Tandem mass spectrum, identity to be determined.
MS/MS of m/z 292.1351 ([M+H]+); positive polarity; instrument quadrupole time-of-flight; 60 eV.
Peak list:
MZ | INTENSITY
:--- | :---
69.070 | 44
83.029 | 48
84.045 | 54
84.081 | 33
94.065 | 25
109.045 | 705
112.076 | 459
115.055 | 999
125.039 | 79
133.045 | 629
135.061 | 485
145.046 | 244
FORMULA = C16H18FNO3
GROUPS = carboxylic acid, amide, benzene ring, aryl fluoride
SMILES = O=C(CC=Cc1ccc(F)cc1)NC1CCC(C(=O)O)C1
